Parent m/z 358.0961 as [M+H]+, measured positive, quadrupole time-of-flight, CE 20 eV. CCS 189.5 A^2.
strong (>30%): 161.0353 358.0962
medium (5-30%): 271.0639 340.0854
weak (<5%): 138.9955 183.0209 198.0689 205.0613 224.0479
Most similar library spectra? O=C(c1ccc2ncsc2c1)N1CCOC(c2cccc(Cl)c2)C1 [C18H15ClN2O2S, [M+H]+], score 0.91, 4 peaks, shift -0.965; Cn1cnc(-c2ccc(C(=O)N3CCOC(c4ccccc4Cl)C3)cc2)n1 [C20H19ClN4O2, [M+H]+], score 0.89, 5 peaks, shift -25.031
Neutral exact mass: 357.0880
Which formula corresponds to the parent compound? C18H16ClN3O3
Give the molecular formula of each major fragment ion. 340.0854 C18H15ClN3O2+; 161.0353 C8H5N2O2+
Which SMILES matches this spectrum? O=C(c1ccc2[nH]c(=O)[nH]c2c1)N1CCOC(c2ccc(Cl)cc2)C1
